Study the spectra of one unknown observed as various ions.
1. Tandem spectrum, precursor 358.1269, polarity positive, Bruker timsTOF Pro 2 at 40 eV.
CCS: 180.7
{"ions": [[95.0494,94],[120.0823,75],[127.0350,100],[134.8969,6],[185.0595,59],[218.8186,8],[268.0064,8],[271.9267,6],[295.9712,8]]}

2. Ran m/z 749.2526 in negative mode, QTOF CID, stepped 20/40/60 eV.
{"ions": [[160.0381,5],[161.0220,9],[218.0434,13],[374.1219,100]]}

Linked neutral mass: 375.1302 from 358.1269 as [M+H-H2O]+, 375.1299 from 749.2526 as [2M-H]-
1. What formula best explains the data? C17H20F3NO5
2. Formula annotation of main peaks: from the [M+H-H2O]+ precursor, 127.0350 C7H5F2+, 95.0494 C6H7O+
3. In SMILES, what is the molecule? O=C(COc1ccccc1C(F)(F)F)NCC(C(=O)O)C1CCOCC1
